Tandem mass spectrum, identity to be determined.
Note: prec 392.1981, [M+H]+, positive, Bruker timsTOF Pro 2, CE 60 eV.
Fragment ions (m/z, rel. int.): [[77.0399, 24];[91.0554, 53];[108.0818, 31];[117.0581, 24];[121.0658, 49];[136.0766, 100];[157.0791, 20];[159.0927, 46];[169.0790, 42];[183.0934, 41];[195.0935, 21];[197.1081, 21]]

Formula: C23H25N3O3
Smiles: Cc1ccccc1-n1nccc1C1OCCC1C(=O)Nc1ccc(C)c(O)c1C
